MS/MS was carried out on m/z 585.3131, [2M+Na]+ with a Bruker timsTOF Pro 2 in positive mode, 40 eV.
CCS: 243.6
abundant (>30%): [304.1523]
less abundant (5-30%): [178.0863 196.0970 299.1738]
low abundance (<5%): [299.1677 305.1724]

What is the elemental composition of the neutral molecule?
C15H23NO4
How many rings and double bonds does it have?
5
Annotated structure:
O=C(O)CCN(C(=O)CC1C=CCC1)C1CCOCC1
